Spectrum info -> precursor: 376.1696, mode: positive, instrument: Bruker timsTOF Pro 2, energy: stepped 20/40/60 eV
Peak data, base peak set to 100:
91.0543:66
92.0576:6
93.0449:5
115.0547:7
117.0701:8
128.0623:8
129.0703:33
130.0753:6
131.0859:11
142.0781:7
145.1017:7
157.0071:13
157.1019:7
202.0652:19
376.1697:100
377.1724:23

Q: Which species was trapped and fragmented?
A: [M+H]+
Q: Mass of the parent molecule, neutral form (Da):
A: 375.1617
Q: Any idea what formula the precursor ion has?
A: C19H26N3O3S+
Q: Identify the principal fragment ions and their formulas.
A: 157.0071 C5H5N2O2S+; 129.0703 C10H9+; 91.0543 C7H7+
Q: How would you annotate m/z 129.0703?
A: C10H9+
Q: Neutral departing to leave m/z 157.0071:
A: C14H21NO
Q: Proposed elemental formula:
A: C19H25N3O3S
Q: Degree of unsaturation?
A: 9
Q: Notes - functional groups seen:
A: aniline nitrogen, sulfonamide, benzene ring, pyridine
Q: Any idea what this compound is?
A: N,N-dimethyl-6-{[(4-phenyloxan-4-yl)methyl]amino}pyridine-3-sulfonamide
Q: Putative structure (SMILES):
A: CN(C)S(=O)(=O)c1ccc(NCC2(c3ccccc3)CCOCC2)nc1
